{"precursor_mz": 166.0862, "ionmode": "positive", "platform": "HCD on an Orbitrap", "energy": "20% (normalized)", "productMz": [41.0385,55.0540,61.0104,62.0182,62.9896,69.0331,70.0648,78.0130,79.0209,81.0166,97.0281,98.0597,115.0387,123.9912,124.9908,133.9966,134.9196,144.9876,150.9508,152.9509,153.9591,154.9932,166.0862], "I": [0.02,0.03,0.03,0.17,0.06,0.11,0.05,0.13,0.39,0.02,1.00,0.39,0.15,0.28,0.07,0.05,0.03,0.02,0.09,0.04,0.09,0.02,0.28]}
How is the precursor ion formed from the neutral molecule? [M+H-H2O]+
Molecular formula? C9H13NO3
Which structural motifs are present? carboxylic acid; amide; pyrrolidine
Resolved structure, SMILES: O=C(O)C1(C(=O)N2CCCC2)CC1
